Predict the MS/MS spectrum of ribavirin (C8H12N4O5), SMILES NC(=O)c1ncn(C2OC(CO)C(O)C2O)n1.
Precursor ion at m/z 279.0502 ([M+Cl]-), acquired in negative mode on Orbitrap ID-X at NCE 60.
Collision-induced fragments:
41.9980 99 CNO-
68.0247 100
111.0306 95 C3H3N4O-
177.0185 51
